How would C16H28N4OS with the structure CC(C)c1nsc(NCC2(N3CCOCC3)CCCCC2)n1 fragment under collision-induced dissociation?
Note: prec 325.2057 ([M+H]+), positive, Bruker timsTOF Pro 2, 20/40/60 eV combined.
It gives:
238.1384|100  144.0596|40  325.2065|37  95.0862|23  102.0379|14  156.0596|11  88.0765|11  182.1546|8  93.0705|5  75.0020|5  67.0552|4
